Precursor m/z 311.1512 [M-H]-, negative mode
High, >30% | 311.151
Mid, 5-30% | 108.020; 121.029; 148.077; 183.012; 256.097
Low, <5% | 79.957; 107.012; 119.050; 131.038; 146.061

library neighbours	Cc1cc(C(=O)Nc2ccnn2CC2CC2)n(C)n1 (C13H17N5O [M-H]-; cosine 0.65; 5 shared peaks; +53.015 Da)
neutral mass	312.1586
formula	C17H20N4O2
fragments	256.097 C13H12N4O2-; 148.077 C9H10NO-; 108.020 C4H2N3O-
smiles	C1(Cn2cc(NC(=O)c3ccc(C(=O)N(C)C)cc3)cn2)CC1
instrument	Orbitrap ID-X, MSn scans merged into one pseudo-MS2
collision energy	merged NCE 20/40/45/60
